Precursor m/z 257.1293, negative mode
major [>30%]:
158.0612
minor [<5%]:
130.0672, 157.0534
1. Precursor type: [M-H]-
2. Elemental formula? C15H18N2O2
3. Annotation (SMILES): CCC(C)NC(=O)c1cc(=O)c2ccccc2n1C
4. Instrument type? Bruker timsTOF Pro 2
5. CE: 20 eV
6. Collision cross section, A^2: 162.7
